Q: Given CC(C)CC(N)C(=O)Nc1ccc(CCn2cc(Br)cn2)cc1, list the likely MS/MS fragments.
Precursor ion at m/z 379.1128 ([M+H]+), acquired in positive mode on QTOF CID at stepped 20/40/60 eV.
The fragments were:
86.096 : 1000 <C5H12N+> / 103.055 : 40 <C8H7+> / 120.081 : 612 <C8H10N+> / 233.164 : 52 <C14H21N2O+> / 266.029 : 214 <C11H13BrN3+> /
379.114 : 50 <C17H24BrN4O+>
